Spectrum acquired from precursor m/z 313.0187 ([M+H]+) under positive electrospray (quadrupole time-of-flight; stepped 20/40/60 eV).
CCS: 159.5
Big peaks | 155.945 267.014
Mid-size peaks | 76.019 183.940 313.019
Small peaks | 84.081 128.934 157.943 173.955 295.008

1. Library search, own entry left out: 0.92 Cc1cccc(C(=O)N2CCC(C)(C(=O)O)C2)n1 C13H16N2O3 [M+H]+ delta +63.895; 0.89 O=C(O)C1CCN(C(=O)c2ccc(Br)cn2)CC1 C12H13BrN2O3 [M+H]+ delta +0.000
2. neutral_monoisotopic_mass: 312.0110
3. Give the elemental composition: C12H13BrN2O3
4. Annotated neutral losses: H2O (water) to 295.008; CH2O2 (formic acid (or H2O + CO)) to 267.014
5. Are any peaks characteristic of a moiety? 84.081 = tetrahydropyridinium (piperidine type)
6. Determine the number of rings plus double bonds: 7
7. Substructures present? carboxylic acid, amide, pyridine, piperidine, aryl bromide
8. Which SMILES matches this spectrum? O=C(O)C1CCCCN1C(=O)c1ccc(Br)cn1
